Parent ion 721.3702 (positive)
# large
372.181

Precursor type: [2M+Na]+
Exact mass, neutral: 349.1914
Empirical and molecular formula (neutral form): C17H24FN5O2
Which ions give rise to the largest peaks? 372.181 C17H24FN5NaO2+
Rings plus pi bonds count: 8
Instrument: Bruker timsTOF Pro 2
Energy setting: 20/40/60 eV combined
CCS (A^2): 259.1
